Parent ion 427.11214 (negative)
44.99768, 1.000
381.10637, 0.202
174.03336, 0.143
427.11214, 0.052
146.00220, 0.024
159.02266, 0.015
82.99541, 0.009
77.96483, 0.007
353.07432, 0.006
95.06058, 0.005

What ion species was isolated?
[M+HCOO]-
What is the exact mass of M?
382.1133
Best-fit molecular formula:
C16H22N4O3S2
Precursor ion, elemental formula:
C17H23N4O5S2-
Proposed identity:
1-[(1-ETHYL-1H-IMIDAZOL-4-YL)SULFONYL]-N-[(THIOPHEN-2-YL)METHYL]PIPERIDINE-4-CARBOXAMIDE
SMILES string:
CCn1cnc(S(=O)(=O)N2CCC(C(=O)NCc3cccs3)CC2)c1
Instrument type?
Orbitrap ID-X
Energy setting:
merged NCE 15/20/60
